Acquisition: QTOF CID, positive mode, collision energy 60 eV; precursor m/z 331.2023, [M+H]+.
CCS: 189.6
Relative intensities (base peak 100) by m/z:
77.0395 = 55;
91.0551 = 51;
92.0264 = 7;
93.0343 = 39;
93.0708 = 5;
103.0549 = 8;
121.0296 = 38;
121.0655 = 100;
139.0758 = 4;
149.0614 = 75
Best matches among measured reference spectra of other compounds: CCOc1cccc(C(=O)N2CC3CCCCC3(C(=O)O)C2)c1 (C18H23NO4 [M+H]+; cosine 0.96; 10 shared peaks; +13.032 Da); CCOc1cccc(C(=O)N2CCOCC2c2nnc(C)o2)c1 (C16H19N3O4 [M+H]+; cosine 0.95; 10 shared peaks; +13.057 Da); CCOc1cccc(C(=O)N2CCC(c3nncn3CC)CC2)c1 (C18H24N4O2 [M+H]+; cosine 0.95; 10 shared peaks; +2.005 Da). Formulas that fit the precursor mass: C16H27FN2O4 (-1.4 ppm), C10H28FN6O3P (+1.7 ppm), C19H26N2O3 (+2.1 ppm), C15H30F3O2P (+4.5 ppm), C12H23FN8O2 (+6.7 ppm); 25 CHNOPSFCl formulas within 10 ppm. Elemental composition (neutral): C19H26N2O3. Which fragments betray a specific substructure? 77.0395 = phenyl. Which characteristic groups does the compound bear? amide, secondary amine, benzene ring, piperidine, pyrrolidine. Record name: rac-(3aR,6aS)-1-(3-ethoxybenzoyl)-hexahydrospiro[furo[3,4-b]pyrrole-3,4'-piperidine]. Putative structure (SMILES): CCOc1cccc(C(=O)N2CC3(CCNCC3)C3COCC32)c1.
